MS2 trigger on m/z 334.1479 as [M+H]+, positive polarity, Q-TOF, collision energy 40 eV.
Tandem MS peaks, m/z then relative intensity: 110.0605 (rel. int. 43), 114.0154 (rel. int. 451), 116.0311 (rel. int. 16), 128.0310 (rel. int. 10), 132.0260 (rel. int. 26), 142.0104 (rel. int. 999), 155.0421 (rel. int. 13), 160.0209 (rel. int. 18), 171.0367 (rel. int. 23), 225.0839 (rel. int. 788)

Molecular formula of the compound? C16H17F2N5O
Translate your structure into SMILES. O=C(c1ncc(F)cc1F)N1CCCC1Cn1cc(C2CC2)nn1
What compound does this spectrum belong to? 2-[(2S)-2-[(4-cyclopropyl-1H-1,2,3-triazol-1-yl)methyl]pyrrolidine-1-carbonyl]-3,5-difluoropyridine
